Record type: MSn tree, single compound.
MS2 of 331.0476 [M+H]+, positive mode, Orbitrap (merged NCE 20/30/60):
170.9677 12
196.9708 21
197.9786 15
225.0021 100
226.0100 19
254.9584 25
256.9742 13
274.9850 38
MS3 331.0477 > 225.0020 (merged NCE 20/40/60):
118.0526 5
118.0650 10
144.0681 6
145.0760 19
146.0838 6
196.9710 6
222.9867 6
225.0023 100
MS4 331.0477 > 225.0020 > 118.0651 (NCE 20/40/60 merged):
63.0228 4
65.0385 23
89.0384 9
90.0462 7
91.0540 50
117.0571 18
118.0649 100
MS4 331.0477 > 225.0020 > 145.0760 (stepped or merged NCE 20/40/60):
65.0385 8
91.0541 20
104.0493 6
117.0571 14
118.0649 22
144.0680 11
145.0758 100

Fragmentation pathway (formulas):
C13H20BrN2OS+ -(C4H10OS)-> C9H10BrN2+ -(CH2BrN)-> C8H8N+
C13H20BrN2OS+ -(C4H10OS)-> C9H10BrN2+ -(BrH)-> C9H9N2+
{"formula": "C13H19BrN2OS", "smiles": "CC(C)(C)[S+]([O-])N1CCCC1c1cncc(Br)c1", "name": "3-bromo-5-((S)-1-((S)-tert-butylsulfinyl)pyrrolidin-2-yl)pyridine"}
